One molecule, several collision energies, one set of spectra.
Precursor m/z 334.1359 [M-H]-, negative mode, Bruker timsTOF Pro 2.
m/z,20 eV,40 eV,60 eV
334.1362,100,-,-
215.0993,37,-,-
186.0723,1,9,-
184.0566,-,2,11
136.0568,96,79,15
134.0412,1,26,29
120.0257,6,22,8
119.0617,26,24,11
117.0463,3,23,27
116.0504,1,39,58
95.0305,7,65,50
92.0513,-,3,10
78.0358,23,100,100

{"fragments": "215.0993 C13H12FN2-; 184.0566 C12H7FN-; 136.0568 C8H7FN-; 134.0412 C8H5FN-; 119.0617 C7H7N2-; 117.0463 C7H5N2-; 116.0504 C8H6N-; 95.0305 C6H4F-", "formula": "C20H18FN3O", "smiles": "c1ccncc1C(c1ccc(F)cc1)N(C)C(=O)Nc1ccccc1"}
